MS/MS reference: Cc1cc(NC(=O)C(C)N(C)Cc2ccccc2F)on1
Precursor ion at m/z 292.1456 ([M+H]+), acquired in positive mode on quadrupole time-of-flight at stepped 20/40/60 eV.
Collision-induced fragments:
0-5%: 292.146. 5-30%: 83.029 207.094. 30-100%: 109.045 166.103.
Collision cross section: 166.2
